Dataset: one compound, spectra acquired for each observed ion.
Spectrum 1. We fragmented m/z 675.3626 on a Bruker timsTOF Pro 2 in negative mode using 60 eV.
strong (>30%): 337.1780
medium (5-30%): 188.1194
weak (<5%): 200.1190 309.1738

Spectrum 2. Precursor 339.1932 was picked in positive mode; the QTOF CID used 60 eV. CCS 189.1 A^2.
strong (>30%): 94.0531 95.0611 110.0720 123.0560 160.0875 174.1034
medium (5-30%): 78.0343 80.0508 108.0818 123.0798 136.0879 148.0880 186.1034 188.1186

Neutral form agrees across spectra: 338.1849 from 675.3626 as [2M-H]-, 338.1859 from 339.1932 as [M+H]+.
- Which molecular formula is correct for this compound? C18H22N6O
- Major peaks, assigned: from the [M+H]+ precursor, 174.1034 C10H12N3+; 123.0560 C6H7N2O+; 110.0720 C5H8N3+; 95.0611 C5H7N2+; 94.0531 C5H6N2+
- Canonical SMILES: Cc1cc(C(=O)N2CC(c3nc(C4CC4)n[nH]3)C(C3CC3)C2)cnn1
